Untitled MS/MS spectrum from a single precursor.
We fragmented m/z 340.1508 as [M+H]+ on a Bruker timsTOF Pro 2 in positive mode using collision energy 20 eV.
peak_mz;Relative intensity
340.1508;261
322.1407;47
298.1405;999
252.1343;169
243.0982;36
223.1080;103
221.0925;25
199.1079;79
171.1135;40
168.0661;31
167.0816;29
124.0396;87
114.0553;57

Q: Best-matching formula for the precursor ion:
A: C15H22N3O6+
Q: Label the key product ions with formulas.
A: 298.1405 C13H20N3O5+; 252.1343 C12H18N3O3+; 223.1080 C11H15N2O3+
Q: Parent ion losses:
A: C2H2O (ketene) to 298.1405
Q: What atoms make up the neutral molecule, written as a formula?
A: C15H21N3O6
Q: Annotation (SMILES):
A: CC(=O)N(CC(=O)O)CC1CN(C(=O)c2c(C)noc2C)CCO1
